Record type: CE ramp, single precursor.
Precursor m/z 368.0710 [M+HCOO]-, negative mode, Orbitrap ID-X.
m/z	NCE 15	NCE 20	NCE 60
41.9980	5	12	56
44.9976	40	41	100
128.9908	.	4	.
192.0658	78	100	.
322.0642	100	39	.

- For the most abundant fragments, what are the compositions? 322.0642 C16H14ClFNO3-, 192.0658 C10H10NO3-, 41.9980 CNO-
- What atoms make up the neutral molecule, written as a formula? C16H15ClFNO3
- Report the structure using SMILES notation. O=C(NCC1(O)CCCc2occc21)c1c(F)cccc1Cl
